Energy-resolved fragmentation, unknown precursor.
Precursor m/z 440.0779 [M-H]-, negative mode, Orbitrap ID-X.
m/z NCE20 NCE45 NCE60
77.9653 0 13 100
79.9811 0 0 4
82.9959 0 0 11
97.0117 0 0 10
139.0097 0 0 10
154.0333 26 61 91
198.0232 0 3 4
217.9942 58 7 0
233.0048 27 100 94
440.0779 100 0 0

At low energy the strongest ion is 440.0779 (C18H22N3O4S3-), but at high energy 77.9653 (NO2S-) outgrows it.
Annotate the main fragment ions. 217.9942 C7H8NO3S2-, 154.0333 C7H8NOS-, 139.0097 C6H5NOS-, 82.9959 C4H3S-, 77.9653 NO2S-
Provide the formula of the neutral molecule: C18H23N3O4S3
Inferred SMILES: CN(C)C(=O)c1csc(S(=O)(=O)N2CCC(C(=O)NCc3cccs3)CC2)c1
Identify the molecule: 1-{[4-(DIMETHYLCARBAMOYL)THIOPHEN-2-YL]SULFONYL}-N-[(THIOPHEN-2-YL)METHYL]PIPERIDINE-4-CARBOXAMIDE
